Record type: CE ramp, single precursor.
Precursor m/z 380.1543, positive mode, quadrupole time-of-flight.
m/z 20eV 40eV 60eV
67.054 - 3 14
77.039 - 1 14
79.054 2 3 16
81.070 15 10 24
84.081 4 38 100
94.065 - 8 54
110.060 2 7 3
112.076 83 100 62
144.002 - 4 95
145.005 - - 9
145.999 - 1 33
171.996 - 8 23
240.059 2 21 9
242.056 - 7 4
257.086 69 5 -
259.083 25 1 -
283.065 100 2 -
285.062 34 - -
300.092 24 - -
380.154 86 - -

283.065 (C13H13ClFN2O2+) is most intense at low collision energy but is overtaken by 84.081 (C5H10N+) at high collision energy.
Q: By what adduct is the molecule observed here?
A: [M+H]+
Q: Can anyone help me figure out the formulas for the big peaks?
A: 300.092 C13H16ClFN3O2+, 283.065 C13H13ClFN2O2+, 257.086 C12H15ClFN2O+, 240.059 C12H12ClFNO+, 171.996 C7H4ClFNO+, 144.002 C6H4ClFN+, 112.076 C6H10NO+, 94.065 C6H8N+
Q: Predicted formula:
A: C19H23ClFN3O2
Q: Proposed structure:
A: O=C(Nc1ccc(F)c(Cl)c1)C1CCN(C(=O)NC2CC3CC3C2)CC1
